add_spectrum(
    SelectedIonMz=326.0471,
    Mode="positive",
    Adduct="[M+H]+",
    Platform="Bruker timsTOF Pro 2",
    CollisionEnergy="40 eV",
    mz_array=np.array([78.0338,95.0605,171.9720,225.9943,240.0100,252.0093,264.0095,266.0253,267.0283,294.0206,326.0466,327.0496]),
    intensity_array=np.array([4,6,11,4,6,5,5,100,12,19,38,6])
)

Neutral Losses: CH4O (methanol) to 294.0206
Formula: C14H13Cl2N3O2
Smiles: c1cc(Cl)cc(-c2nnc3n2CC(C(=O)OC)CC3)c1Cl
Name: methyl 3-(2,5-dichlorophenyl)-5H,6H,7H,8H-[1,2,4]triazolo[4,3-a]pyridine-6-carboxylate
